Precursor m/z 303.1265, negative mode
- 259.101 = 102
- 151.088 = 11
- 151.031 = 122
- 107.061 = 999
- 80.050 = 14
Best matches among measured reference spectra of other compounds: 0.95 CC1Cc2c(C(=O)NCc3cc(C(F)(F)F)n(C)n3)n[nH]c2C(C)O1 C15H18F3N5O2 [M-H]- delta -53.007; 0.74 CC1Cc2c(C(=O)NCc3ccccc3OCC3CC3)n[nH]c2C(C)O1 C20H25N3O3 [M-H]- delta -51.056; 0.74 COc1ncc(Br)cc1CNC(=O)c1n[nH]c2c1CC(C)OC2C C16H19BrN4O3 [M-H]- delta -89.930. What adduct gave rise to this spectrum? [M-H]-. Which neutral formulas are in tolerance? C15H17FN4O2 (+0.7 ppm), C11H22F2O7 (+1.4 ppm), C11H23ClF2N2O3 (-9.0 ppm); 36 CHNOPSFCl formulas within 10 ppm. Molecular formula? C15H17FN4O2. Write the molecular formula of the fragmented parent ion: C15H16FN4O2-. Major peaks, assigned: 259.101 C13H12FN4O-, 107.061 C6H7N2-. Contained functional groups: amide, pyridine, pyrazole, aryl fluoride. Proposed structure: CC1Cc2c(C(=O)NCc3ccc(F)cn3)n[nH]c2C(C)O1. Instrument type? Bruker timsTOF Pro 2. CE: 40 eV. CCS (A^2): 186.9.
